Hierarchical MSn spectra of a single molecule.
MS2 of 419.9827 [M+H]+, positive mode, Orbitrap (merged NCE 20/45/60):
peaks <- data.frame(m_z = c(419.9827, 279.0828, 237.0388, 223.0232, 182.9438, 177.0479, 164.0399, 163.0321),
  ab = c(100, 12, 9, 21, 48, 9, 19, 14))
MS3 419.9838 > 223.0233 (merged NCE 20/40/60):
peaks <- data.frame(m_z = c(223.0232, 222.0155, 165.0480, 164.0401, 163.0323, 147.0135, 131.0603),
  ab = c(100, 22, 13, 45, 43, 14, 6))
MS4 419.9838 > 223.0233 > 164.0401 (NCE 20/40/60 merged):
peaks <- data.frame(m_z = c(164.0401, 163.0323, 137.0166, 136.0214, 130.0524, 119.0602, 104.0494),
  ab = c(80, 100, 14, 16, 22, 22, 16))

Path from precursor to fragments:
C17H15BrN3OS2+ -(C8H6BrO)-> C9H9N3S2+ -(CHNS)-> C8H8N2S+
FORMULA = C17H14BrN3OS2
SMILES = Nc1nc(SCC(=O)c2ccc(Br)cc2)nc2sc3c(c12)CCC3
